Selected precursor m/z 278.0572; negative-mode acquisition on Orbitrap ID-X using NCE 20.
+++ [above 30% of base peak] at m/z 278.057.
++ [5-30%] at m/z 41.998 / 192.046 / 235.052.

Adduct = [M-H]-
Fragments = 235.052 C11H8FN2O3-, 192.046 C10H7FNO2-, 41.998 CNO-
Neutral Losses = CHNO (isocyanic acid) to 235.052
Formula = C12H10FN3O4
Class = Organoheterocyclic compounds > Azolidines > Imidazolidines
Groups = amide; imide; urea; benzene ring; aryl fluoride
Smiles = NC(=O)C1CC2(NC(=O)NC2=O)c2cc(F)ccc2O1
Name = Fidarestat
